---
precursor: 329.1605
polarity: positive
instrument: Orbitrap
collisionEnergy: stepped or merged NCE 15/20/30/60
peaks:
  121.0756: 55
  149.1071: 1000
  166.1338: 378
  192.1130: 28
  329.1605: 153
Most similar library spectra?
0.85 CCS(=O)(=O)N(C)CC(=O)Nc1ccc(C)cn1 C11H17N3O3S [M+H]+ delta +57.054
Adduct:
[M+H]+
Formulas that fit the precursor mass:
C17H20N4O3 (-1.0 ppm), C14H29FO3S2 (-3.0 ppm), C16H24O7 (+3.1 ppm), C10H17FN10O2 (+3.7 ppm); 23 CHNOPSFCl formulas within 5 ppm
Formula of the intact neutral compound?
C17H20N4O3
What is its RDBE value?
10
Propose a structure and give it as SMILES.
C1CCc2c(CNC(=O)Nc3ccc4c(c3)OCO4)nn(C)c2C1
